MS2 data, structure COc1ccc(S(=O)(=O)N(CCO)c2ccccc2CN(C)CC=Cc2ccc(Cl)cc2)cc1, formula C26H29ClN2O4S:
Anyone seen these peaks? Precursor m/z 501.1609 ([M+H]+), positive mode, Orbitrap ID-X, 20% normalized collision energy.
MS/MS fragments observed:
151.0308(100) 179.1187(10)
180.0577(15) 501.1625(31)
